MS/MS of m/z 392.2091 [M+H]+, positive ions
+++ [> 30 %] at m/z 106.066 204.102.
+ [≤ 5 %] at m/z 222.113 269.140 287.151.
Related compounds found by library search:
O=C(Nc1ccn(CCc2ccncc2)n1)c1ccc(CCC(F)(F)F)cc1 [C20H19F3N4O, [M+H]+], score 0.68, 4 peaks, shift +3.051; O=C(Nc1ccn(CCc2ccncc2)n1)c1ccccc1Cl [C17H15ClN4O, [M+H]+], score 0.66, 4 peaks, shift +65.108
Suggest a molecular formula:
C22H25N5O2
Substructures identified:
amide; pyridine; pyrazole
What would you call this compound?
6,6-dimethyl-2-oxo-N-{1-[2-(pyridin-4-yl)ethyl]-1H-pyrazol-3-yl}-1,2,5,6,7,8-hexahydroquinoline-3-carboxamide
Output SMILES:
CC1(C)CCc2[nH]c(=O)c(C(=O)Nc3ccn(CCc4ccncc4)n3)cc2C1
MS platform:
Bruker timsTOF Pro 2
Which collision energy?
40 eV
Collision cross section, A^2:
196.2
